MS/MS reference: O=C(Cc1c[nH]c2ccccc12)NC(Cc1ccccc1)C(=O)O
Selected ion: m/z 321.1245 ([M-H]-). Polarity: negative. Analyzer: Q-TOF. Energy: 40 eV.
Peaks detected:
mz = [164.072,147.045,130.066,128.051,103.056,91.055,72.009]
relInt = [0.70,1.00,0.04,0.07,0.39,0.05,0.10]
Ion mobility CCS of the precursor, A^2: 179.6
